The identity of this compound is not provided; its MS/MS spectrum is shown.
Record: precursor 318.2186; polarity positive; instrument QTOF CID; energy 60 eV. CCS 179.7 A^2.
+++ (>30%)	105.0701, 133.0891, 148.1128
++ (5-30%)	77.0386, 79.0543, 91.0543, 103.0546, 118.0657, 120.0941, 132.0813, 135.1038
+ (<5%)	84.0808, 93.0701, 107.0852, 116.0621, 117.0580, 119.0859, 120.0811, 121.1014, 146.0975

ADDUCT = [M+H]+
FORMULA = C18H27N3O2
NAME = N-(1-acetylpiperidin-4-yl)-2-[(3,5-dimethylphenyl)(methyl)amino]acetamide
SMILES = CC(=O)N1CCC(NC(=O)CN(C)c2cc(C)cc(C)c2)CC1
